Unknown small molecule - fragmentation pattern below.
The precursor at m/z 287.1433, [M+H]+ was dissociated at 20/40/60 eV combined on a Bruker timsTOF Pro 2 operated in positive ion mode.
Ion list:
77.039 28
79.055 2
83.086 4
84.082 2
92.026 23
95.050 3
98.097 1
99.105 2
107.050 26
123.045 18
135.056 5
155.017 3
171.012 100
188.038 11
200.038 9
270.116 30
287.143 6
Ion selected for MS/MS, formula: C13H23N2O3S+. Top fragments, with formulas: 270.116 C13H20NO3S+, 171.012 C7H7O3S+, 77.039 C6H5+. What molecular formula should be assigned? C13H22N2O3S. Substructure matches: methoxy, primary amine, sulfonamide, benzene ring. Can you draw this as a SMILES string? CCC(N)(CC)CNS(=O)(=O)c1ccc(OC)cc1.
